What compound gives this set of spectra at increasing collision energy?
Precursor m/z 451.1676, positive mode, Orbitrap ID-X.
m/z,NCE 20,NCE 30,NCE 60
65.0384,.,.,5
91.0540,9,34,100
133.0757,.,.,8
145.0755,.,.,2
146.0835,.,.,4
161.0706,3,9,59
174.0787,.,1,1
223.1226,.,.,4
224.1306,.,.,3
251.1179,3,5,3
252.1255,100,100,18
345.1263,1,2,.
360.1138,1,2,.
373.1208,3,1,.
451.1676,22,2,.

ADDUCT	[M+H]+
FRAGMENTS	161.0706 C9H9N2O+; 91.0540 C7H7+
FORMULA	C25H26N2O4S
SMILES	c1ccc(CN2C(=O)CCc3cc(NS(=O)(=O)c4cc(C)ccc4OCC)ccc32)cc1
